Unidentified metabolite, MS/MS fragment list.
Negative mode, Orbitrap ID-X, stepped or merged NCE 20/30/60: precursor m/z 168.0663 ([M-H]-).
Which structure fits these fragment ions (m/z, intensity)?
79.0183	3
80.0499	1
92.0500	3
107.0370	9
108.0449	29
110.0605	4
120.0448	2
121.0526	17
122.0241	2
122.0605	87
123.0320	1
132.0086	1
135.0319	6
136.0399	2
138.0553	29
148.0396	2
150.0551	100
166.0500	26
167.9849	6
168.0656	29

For [M-H]- the neutral molecule weighs 168.0663 + 1.0073 = 169.0736.
Formula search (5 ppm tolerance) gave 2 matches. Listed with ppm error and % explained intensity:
C6H13F2NS -0.6 ppm, 8%
C8H11NO3 -1.9 ppm, 99%
Evidence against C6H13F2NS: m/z 150.0551 is matched only by C8H8NO2- from C8H11NO3.
Taking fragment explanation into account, C8H11NO3 ranks highest (-1.9 ppm; RDBE 4).
Subformula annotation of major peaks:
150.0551 C8H8NO2-, loss of water (H2O)
138.0553 C7H8NO2-, loss of formaldehyde (CH2O)
135.0319 C7H5NO2-, loss of CH5O
122.0605 C7H8NO-, loss of CH2O2
121.0526 C7H7NO-, loss of CH3O2
108.0449 C6H6NO-, loss of C2H4O2
107.0370 C6H5NO-, loss of C2H5O2
Fragments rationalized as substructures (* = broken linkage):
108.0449 *c1cnc(C)c(O)c1*
107.0370 *c1cnc(C)c(O)c1*
Identified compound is pyridoxine; C8H11NO3; Cc1ncc(CO)c(CO)c1O
Biosynthetic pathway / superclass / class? Alkaloids / Nicotinic acid alkaloids / Pyridine alkaloids
Which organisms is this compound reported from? Homo sapiens, Escherichia coli
